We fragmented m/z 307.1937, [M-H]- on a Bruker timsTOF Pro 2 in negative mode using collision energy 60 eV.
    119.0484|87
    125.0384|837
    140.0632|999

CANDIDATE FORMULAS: C16H33FS2 (+0.7 ppm), C16H25FN4O (-0.9 ppm), C13H26F2N4O2 (-4.6 ppm), C14H30FN2O2P (-6.2 ppm), C16H28N4S (-8.1 ppm); 16 CHNOPSFCl formulas within 10 ppm
FORMULA: C16H25FN4O
FRAGMENTS: 140.0632 C6H7FN3-
SMILES: CCc1ncnc(NC2CCCC(C(=O)NC(C)C)C2)c1F
NAME: 3-[(6-ethyl-5-fluoropyrimidin-4-yl)amino]-N-(propan-2-yl)cyclohexane-1-carboxamide
